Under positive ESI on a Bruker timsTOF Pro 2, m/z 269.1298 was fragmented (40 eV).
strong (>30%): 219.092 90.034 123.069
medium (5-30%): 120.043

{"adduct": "[M+H]+", "fragments": "219.092 C12H12FN2O+, 120.043 C7H6NO+, 90.034 C6H4N+", "formula": "C13H17FN2O3", "rdbe": "6", "groups": "amide, alcohol, methoxy, pyridine, pyrrolidine", "smiles": "COc1cc(C(=O)N2CC(F)CC2CO)cc(C)n1", "name": "[(2S,4S)-4-fluoro-1-(2-methoxy-6-methylpyridine-4-carbonyl)pyrrolidin-2-yl]methanol"}
